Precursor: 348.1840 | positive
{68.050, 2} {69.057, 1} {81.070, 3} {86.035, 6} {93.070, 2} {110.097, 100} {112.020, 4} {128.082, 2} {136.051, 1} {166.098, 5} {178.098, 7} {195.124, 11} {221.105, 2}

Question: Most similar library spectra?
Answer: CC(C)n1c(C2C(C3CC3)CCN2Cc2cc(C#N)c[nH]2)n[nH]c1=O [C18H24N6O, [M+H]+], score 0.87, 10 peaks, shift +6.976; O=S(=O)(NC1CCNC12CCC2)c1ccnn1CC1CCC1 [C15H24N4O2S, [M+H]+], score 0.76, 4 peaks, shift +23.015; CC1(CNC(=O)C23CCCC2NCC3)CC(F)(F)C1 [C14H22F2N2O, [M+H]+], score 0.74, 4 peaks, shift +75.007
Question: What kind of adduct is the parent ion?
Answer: [M+H]+
Question: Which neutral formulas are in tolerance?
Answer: C16H29NO5S (+0.2 ppm), C18H26N3O2P (+1.3 ppm), C17H22FN5O2 (+2.8 ppm), C9H26FN7O4S (+4.7 ppm), C19H25NO5 (+9.9 ppm); 39 CHNOPSFCl formulas within 10 ppm
Question: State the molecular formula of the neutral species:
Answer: C17H22FN5O2
Question: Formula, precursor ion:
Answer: C17H23FN5O2+
Question: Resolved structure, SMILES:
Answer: CC(C)n1c(C2C(C3CC3)CCN2C(=O)c2cc(F)c[nH]2)n[nH]c1=O
Question: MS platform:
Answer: Bruker timsTOF Pro 2
Question: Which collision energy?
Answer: 40 eV
Question: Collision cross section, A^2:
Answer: 180.8
